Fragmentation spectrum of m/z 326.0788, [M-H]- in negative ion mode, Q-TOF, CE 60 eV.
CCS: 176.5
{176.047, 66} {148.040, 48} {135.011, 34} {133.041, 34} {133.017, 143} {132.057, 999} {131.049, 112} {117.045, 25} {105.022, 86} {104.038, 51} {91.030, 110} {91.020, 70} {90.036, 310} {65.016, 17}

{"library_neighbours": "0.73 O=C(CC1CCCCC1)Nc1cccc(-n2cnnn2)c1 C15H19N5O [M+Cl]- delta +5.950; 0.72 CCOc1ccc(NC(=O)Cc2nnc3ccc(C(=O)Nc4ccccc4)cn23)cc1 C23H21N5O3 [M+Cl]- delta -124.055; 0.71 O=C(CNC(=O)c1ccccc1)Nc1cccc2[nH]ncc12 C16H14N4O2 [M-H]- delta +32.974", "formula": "C16H13N3O5", "precursor_ion": "C16H12N3O5-", "smiles": "COc1ccc(C(=O)Nc2cccc(-c3noc(=O)[nH]3)c2)c(O)c1"}
